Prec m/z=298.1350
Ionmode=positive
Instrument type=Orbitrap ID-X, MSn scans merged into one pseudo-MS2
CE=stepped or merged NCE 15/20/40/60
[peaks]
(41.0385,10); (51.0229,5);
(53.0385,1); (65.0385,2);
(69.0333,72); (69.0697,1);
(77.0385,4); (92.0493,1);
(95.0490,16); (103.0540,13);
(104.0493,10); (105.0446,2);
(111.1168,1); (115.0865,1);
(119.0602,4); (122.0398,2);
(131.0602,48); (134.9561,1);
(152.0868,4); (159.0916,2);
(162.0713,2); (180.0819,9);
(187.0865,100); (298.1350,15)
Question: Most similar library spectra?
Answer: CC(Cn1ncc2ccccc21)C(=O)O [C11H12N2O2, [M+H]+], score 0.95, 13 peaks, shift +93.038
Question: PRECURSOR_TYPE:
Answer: [M+H]+
Question: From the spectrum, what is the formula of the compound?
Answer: C17H16FN3O
Question: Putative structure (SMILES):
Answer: CC(Cn1ncc2ccccc21)C(=O)Nc1ccc(F)cc1
